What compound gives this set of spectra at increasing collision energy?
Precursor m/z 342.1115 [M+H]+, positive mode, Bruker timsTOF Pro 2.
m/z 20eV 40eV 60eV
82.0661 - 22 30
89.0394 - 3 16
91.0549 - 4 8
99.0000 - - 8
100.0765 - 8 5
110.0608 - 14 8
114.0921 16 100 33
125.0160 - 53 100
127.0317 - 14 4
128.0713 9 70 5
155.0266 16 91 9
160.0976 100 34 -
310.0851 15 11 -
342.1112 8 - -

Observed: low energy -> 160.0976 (C7H14NO3+) base peak; high energy -> 125.0160 (C7H6Cl+) base peak.
Question: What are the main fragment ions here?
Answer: 310.0851 C15H17ClNO4+, 160.0976 C7H14NO3+, 155.0266 C8H8ClO+, 128.0713 C6H10NO2+, 127.0317 C7H8Cl+, 125.0160 C7H6Cl+, 114.0921 C6H12NO+, 110.0608 C6H8NO+
Question: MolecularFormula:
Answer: C16H20ClNO5
Question: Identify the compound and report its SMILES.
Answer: COCC1(C(=O)O)CCCN1C(=O)Cc1c(Cl)cccc1OC
